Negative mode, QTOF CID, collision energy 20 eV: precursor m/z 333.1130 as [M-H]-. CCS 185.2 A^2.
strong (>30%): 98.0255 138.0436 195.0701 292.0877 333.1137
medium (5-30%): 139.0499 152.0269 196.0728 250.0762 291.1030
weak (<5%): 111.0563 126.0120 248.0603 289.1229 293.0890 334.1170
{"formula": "C16H19ClN4O2", "groups": "aniline nitrogen, urea, benzene ring, piperazine, aryl chloride", "smiles": "c1(N2CCN(C(=O)Nc3c(C)noc3C)CC2)cccc(Cl)c1"}
